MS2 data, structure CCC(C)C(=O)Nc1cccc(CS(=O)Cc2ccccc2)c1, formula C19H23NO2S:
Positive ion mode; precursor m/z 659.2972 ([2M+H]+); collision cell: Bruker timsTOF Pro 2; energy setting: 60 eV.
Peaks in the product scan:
m/z = 190.123 | RelativeIntensity = 100 | label = C12H16NO+
m/z = 196.112 | RelativeIntensity = 20
m/z = 91.055 | RelativeIntensity = 16 | label = C7H7+
m/z = 105.072 | RelativeIntensity = 7
m/z = 147.119 | RelativeIntensity = 6
m/z = 106.066 | RelativeIntensity = 5 | label = C7H8N+
m/z = 162.129 | RelativeIntensity = 4 | label = C11H16N+
m/z = 119.087 | RelativeIntensity = 3
m/z = 191.134 | RelativeIntensity = 2
m/z = 91.058 | RelativeIntensity = 2
CCS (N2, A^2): 247.7
